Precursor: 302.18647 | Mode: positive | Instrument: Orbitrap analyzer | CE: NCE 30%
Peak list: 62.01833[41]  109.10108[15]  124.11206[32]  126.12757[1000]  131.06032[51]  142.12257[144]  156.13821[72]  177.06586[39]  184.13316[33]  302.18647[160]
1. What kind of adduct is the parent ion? [M+H]+
2. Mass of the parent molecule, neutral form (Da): 301.1790
3. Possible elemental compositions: C17H23N3O2 (+0.6 ppm), C10H23N9S (-1.7 ppm), C12H26F3N3S (-2.5 ppm), C15H28NO3P (-4.9 ppm); 10 CHNOPSFCl formulas within 5 ppm
4. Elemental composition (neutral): C17H23N3O2
5. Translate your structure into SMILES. CCC1(CO)CCN(C(=O)Cn2cc3ccccc3n2)CC1
